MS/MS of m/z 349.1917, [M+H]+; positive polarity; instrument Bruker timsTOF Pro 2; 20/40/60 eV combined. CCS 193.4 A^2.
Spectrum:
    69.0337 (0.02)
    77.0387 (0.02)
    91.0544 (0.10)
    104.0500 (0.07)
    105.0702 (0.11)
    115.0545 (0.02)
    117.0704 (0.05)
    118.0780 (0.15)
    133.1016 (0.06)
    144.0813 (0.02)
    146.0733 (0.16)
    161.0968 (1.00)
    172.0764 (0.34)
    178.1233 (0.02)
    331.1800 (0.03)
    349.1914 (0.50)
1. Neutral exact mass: 348.1838
2. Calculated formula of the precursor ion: C22H25N2O2+
3. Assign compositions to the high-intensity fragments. 172.0764 C11H10NO+, 161.0968 C11H13O+, 146.0733 C10H10O+, 118.0780 C9H10+, 104.0500 C7H6N+
4. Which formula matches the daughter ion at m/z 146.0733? C10H10O+
5. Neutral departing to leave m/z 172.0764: C11H15NO
6. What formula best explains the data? C22H24N2O2
7. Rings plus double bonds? 12
8. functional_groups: amide; benzene ring
9. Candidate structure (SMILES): CC(C)(C)c1ccc(C(=O)NCCc2coc(-c3ccccc3)n2)cc1
